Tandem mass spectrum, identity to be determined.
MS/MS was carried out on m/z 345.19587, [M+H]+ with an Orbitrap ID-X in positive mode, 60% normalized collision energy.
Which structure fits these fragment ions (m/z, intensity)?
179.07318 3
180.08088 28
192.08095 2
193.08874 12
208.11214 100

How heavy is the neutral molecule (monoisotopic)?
344.1889
Which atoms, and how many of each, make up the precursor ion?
C23H25N2O+
Identify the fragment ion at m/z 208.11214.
C15H14N+
What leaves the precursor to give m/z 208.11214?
C8H11NO
From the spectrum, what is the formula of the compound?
C23H24N2O
Which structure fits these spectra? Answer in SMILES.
CCn1c2ccccc2c2cc(CNCc3ccccc3OC)ccc21
Substance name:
HLCL-61
